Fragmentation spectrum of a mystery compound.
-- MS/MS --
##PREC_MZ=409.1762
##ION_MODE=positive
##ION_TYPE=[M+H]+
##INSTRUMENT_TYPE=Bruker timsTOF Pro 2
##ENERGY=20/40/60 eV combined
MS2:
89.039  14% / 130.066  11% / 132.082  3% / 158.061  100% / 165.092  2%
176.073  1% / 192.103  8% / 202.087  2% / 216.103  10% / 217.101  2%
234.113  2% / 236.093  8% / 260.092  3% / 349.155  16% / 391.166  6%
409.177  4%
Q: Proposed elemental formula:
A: C23H24N2O5
Q: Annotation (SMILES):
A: COc1cc2c(cc1OC)C(CC(=O)O)N(C(=O)c1cc3ccccc3n1C)CC2
Q: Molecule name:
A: 2-[6,7-dimethoxy-2-(1-methyl-1H-indole-2-carbonyl)-1,2,3,4-tetrahydroisoquinolin-1-yl]acetic acid
